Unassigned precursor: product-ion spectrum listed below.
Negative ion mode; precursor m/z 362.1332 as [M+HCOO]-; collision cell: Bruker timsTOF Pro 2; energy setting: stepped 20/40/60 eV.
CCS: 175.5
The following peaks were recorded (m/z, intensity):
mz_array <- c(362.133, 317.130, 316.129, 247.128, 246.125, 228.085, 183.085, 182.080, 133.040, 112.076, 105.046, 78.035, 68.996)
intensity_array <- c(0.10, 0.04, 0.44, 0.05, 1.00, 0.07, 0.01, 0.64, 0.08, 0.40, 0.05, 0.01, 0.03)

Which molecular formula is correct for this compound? C14H18F3N3O2. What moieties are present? alcohol; urea; pyridine; piperidine; trifluoromethyl. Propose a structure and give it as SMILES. O=C(NCc1cccnc1)N1CCC(C(O)C(F)(F)F)CC1.
